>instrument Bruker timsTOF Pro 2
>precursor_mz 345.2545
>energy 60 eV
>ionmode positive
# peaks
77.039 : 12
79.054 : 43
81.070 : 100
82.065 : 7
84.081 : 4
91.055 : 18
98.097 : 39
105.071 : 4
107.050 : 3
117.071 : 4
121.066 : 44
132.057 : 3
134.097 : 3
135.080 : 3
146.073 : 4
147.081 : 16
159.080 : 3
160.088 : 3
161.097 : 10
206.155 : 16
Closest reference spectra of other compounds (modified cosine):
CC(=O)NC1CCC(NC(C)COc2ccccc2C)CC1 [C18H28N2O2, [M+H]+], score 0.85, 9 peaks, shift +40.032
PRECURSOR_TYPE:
[M+H]+
Molecular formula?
C21H32N2O2
Do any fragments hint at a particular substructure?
91.055 = benzyl/tropylium, 84.081 = tetrahydropyridinium (piperidine type), 77.039 = phenyl
Structure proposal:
COc1cccc(CC2CCN(C3CCC(NC(C)=O)CC3)CC2)c1
